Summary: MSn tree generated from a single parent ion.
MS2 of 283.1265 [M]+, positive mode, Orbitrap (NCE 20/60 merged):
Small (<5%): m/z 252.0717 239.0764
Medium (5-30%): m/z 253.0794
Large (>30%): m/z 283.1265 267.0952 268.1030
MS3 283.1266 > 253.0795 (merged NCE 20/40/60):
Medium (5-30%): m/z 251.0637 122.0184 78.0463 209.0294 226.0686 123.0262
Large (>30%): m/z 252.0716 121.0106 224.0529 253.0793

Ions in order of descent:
C17H19N2S+ -(C2H6)-> C15H13N2S+
Proposed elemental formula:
C17H19N2S+
Enter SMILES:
Cc1ccc2c(c1)sc(-c1ccc(N(C)C)cc1)[n+]2C
